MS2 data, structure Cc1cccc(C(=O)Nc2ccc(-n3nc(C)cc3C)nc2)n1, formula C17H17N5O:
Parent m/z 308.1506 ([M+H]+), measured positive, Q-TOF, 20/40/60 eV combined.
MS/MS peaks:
Intense [over 30%]: 215.094 / 308.151
Moderate [5 to 30%]: 92.050 / 94.065 / 119.025 / 171.056 / 172.063 / 174.067
